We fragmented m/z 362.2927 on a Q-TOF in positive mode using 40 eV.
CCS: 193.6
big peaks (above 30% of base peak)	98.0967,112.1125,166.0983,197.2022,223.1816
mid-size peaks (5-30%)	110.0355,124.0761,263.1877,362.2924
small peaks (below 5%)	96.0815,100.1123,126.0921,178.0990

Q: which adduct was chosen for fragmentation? [M+H]+
Which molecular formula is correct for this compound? C20H35N5O
Q: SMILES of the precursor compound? CC(C)Cn1cc(NC(=O)N2CCCC(CN3CCC(C)CC3)C2)cn1
